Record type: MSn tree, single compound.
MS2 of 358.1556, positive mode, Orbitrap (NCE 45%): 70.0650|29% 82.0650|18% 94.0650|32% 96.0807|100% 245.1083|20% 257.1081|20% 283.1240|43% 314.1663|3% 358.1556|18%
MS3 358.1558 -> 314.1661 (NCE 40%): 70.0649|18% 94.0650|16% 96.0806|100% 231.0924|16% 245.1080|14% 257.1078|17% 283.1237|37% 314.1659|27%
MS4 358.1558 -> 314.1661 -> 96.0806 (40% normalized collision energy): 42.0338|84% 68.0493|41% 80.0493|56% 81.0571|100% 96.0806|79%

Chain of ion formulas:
C19H21FN3O3+ -(CO2)-> C18H21FN3O+ -(C12H11FN2O)-> C6H10N+
Which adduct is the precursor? [M+H]+
MolecularFormula: C19H20FN3O3
Suggested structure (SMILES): CN1CC2CC1CN2c1cc2c(cc1F)c(=O)c(C(=O)O)cn2C1CC1
Identify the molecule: Danofloxacin
